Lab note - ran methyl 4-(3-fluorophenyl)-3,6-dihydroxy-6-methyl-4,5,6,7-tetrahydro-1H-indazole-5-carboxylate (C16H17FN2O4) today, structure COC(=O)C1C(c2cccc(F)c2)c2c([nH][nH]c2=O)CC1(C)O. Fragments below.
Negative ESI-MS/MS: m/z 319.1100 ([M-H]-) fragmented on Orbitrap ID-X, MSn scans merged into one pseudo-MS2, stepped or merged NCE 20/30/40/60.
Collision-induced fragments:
BIG PEAKS, >30%: 41.9984 97.0407 139.0510 | MID-SIZE PEAKS, 5-30%: 54.0348 147.0615 203.0624 245.0728 | SMALL PEAKS, <5%: 65.9985 69.0346 230.0495
